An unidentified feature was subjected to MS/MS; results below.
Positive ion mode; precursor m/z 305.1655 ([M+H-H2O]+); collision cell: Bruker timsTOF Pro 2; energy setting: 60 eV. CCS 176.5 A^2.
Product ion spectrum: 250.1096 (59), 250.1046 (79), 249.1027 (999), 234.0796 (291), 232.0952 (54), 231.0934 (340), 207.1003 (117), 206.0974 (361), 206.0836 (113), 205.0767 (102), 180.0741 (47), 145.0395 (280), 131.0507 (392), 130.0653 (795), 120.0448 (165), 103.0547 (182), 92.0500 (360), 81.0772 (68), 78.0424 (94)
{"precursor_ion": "C20H21N2O+", "formula": "C20H22N2O2", "rdbe": "11", "groups": "amide; benzene ring", "smiles": "CCNC(=O)c1ccccc1NC(=O)c1ccc(C2CCC2)cc1", "name": "4-cyclobutyl-N-[2-(ethylcarbamoyl)phenyl]benzamide"}
